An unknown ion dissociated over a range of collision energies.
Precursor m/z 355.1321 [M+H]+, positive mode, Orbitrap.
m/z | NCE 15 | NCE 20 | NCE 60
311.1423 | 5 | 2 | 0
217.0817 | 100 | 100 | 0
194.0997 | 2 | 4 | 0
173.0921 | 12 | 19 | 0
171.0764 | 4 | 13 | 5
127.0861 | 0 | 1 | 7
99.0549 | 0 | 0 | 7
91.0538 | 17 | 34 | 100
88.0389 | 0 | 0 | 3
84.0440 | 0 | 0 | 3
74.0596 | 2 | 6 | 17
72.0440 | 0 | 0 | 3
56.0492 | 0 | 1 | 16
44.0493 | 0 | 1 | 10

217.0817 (C8H13N2O5+) rules the low-energy spectrum, and 91.0538 (C7H7+) rules the high-energy one.
- Fragment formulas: 217.0817 C8H13N2O5+, 173.0921 C7H13N2O3+, 171.0764 C7H11N2O3+, 91.0538 C7H7+, 74.0596 C3H8NO+, 56.0492 C3H6N+
- Assigned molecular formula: C16H22N2O5S
- Elucidated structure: CSCCC(NC(=O)OCc1ccccc1)C(=O)NC(C)C(=O)O
